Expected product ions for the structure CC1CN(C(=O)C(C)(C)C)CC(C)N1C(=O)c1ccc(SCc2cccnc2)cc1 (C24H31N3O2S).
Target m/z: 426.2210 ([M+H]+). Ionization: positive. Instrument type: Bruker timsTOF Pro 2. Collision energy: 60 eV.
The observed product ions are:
# Major (30-100%)
92.0496 [C6H6N+]
# Moderate (5-30%)
135.9982 / 228.0484 [C13H10NOS+]
# Minor (0-5%)
65.0388 [C5H5+] / 108.0028 [C6H4S+]
CCS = 193.2
